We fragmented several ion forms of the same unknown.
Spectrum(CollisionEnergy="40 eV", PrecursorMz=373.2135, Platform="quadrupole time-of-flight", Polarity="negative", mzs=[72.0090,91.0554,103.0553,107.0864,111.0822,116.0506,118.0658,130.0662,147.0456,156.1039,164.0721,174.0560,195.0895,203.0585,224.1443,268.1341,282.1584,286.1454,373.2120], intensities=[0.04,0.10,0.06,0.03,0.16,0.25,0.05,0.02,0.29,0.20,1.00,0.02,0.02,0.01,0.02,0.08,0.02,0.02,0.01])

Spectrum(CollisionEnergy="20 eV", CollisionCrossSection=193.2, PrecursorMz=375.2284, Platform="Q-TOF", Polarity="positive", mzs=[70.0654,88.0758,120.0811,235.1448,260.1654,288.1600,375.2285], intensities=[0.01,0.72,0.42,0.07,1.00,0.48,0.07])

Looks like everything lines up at 374.2208 from 373.2135 as [M-H]-; 374.2211 from 375.2284 as [M+H]+ neutral.
So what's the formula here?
C21H30N2O4
Which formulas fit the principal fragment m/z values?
from the [M-H]- precursor, 268.1341 C17H18NO2-; 156.1039 C8H14NO2-; 116.0506 C8H6N-; 111.0822 C7H11O-; 91.0554 C7H7-
Best-matching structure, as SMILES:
O=C(NC(Cc1ccccc1)C(=O)N1CCOCC1)C(O)C1CCCCC1
Compound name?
2-cyclohexyl-2-hydroxy-N-[1-(morpholin-4-yl)-1-oxo-3-phenylpropan-2-yl]acetamide
